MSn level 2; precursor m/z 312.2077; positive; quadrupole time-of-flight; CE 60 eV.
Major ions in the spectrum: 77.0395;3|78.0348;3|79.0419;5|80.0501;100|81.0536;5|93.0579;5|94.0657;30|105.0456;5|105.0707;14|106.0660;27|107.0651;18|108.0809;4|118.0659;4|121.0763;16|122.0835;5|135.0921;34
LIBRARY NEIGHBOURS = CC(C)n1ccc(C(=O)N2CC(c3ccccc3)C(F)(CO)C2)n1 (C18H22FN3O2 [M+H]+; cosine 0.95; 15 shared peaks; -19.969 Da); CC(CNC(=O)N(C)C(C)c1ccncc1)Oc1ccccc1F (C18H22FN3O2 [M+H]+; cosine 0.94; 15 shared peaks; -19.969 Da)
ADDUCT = [M+H]+
FORMULA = C19H25N3O
FRAGMENTS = 135.0921 C8H11N2+; 121.0763 C7H9N2+; 106.0660 C7H8N+; 105.0707 C8H9+; 94.0657 C6H8N+; 93.0579 C6H7N+; 80.0501 C5H6N+; 79.0419 C5H5N+
SMILES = Cc1cccc(C(C)CNC(=O)N(C)C(C)c2ccncc2)c1
